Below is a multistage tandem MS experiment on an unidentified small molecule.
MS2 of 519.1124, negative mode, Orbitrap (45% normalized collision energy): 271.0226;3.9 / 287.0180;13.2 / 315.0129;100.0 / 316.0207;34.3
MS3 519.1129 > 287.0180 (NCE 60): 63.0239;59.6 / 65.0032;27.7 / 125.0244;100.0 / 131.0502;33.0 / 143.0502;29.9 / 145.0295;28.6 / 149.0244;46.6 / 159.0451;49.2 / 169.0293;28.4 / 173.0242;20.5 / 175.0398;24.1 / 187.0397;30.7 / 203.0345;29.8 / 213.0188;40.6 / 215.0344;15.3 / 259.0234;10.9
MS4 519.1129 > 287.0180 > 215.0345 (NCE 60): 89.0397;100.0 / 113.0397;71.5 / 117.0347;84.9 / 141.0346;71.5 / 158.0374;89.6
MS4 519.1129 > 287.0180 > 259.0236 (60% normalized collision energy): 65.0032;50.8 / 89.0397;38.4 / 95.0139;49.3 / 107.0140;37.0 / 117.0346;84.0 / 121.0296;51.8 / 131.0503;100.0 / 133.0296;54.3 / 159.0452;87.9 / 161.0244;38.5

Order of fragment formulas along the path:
C24H23O13- -(C10H16O6)-> C14H7O7- -(C2O3)-> C12H7O4-
C24H23O13- -(C10H16O6)-> C14H7O7- -(CO)-> C13H7O6-
1. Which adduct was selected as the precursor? [M-H]-
2. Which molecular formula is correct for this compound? C24H24O13
3. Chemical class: Flavonoids / Flavonoid glycosides
4. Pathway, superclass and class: Shikimates and Phenylpropanoids; Flavonoids
5. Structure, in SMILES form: C1(C)OC(Oc2c(-c3cc(O)c(OC)c(O)c3)oc3cc(O)cc(O)c3c2=O)C(O)C(O)C1OC(C)=O
6. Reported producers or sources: Syzygium cumini
